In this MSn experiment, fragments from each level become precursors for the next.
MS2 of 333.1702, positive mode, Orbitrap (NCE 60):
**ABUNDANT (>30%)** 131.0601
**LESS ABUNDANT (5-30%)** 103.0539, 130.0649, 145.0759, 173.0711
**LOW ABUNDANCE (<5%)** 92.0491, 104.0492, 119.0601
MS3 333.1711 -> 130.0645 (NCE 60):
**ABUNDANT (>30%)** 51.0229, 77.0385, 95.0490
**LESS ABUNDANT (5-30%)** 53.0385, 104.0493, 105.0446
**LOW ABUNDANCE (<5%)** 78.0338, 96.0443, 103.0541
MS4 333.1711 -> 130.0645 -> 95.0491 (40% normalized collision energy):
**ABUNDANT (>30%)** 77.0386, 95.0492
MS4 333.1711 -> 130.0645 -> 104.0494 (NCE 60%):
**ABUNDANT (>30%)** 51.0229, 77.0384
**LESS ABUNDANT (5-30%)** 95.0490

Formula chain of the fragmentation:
C20H21N4O+ -(C11H13N3O)-> C9H8N+ -(C2H2)-> C7H6N+
- Determine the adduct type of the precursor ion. [M+H]+
- Based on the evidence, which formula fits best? C20H20N4O
- Identified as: N-[1-(3-cyanophenyl)ethyl]-3-(1H-indazol-3-yl)-N-methylpropanamide
- Putative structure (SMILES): CC(c1cccc(C#N)c1)N(C)C(=O)CCc1[nH]nc2ccccc12
